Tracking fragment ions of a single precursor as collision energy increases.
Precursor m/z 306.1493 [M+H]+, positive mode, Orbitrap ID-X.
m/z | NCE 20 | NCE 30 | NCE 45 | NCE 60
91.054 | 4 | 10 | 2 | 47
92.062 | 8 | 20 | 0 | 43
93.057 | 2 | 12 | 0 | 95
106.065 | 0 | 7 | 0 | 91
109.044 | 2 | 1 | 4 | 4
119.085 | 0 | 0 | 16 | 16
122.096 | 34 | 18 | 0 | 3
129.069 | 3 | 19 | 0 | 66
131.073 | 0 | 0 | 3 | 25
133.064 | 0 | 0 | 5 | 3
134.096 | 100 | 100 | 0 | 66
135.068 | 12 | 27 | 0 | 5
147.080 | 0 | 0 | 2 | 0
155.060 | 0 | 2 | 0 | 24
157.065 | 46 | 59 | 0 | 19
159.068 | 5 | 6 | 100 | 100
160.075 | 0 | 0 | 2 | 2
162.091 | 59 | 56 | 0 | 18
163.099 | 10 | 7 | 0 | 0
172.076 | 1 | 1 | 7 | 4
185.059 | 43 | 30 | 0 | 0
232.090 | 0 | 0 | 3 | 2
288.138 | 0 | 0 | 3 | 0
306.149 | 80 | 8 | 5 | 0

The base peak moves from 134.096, C9H12N+, at the lowest energy to 159.068, C10H9NO+, at the highest.
For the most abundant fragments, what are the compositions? 185.059 C12H9O2+, 162.091 C10H12NO+, 159.068 C10H9NO+, 157.065 C11H9O+, 135.068 C8H9NO+, 134.096 C9H12N+, 131.073 C9H9N+, 129.069 C10H9+. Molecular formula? C20H19NO2. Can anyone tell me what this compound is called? N-ethyl-2-(2-naphthyloxy)-N-phenylacetamide. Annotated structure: CCN(C(=O)COc1ccc2ccccc2c1)c1ccccc1.
